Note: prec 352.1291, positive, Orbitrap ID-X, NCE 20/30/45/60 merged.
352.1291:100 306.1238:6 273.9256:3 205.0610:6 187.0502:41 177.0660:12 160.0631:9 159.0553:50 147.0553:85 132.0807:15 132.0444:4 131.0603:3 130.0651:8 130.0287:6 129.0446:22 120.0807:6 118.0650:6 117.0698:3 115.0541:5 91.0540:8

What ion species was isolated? [M+H]+
Formula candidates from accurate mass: C19H17N3O4 (-0.2 ppm), C11H22Cl2F3N5 (+4.0 ppm), C16H24ClF2NOS (-4.8 ppm); 38 CHNOPSFCl formulas within 5 ppm
Assigned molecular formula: C19H17N3O4
Which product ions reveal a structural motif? 120.0807 = phenylalanine immonium, 91.0540 = benzyl/tropylium
Predicted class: Carboxylic acids and derivatives / Amino acids, peptides, and analogues
Can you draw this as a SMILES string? O=C(Cn1cnc2ccccc2c1=O)NC(Cc1ccccc1)C(=O)O
